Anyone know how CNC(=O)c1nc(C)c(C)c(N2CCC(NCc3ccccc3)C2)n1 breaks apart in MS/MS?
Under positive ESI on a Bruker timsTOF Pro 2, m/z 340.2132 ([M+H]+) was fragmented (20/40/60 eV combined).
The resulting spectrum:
Product m/z,Relative,annotation
91.0555,24,C7H7+
163.0989,3,C8H11N4+
174.1037,7,C10H12N3+
205.1094,6,C10H13N4O+
221.1299,5,
233.1412,11,C12H17N4O+
248.1517,4,C12H18N5O+
340.2154,100,C19H26N5O+
Collision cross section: 183.8
